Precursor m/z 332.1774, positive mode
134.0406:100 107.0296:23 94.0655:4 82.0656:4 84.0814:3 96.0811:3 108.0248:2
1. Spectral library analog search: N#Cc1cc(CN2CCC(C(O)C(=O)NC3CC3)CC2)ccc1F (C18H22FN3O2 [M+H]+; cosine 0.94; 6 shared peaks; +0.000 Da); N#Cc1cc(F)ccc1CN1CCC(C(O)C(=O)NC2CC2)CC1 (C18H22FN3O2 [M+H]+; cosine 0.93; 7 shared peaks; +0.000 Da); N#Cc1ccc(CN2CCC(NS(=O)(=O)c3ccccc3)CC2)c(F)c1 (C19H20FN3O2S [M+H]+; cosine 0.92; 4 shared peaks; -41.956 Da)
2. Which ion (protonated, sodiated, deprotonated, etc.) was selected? [M+H]+
3. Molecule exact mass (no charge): 331.1696
4. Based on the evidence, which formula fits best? C18H22FN3O2
5. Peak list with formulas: 134.0406 C8H5FN+, 107.0296 C7H4F+, 94.0655 C6H8N+, 84.0814 C5H10N+, 82.0656 C5H8N+
6. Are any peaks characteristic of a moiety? 84.0814 = tetrahydropyridinium (piperidine type)
7. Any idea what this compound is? 2-{1-[(5-cyano-2-fluorophenyl)methyl]piperidin-4-yl}-N-cyclopropyl-2-hydroxyacetamide
8. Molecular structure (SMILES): N#Cc1ccc(F)c(CN2CCC(C(O)C(=O)NC3CC3)CC2)c1
9. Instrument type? Bruker timsTOF Pro 2
10. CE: 60 eV
11. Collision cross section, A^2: 175.6
